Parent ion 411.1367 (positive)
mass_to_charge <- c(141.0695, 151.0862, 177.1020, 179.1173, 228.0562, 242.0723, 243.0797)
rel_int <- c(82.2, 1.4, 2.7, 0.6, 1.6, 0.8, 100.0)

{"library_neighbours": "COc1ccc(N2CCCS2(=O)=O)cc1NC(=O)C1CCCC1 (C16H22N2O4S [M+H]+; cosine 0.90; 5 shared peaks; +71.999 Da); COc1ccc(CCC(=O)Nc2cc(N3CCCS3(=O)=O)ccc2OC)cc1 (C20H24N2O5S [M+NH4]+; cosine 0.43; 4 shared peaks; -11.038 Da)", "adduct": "[M+H]+", "formula": "C22H22N2O4S", "rdbe": "13", "groups": "amide; methoxy; aniline nitrogen; sulfonamide; benzene ring", "smiles": "COc1ccc(N2CCCS2(=O)=O)cc1NC(=O)Cc1cccc2ccccc12", "instrument": "Orbitrap ID-X", "collision_energy": "30% (normalized)"}
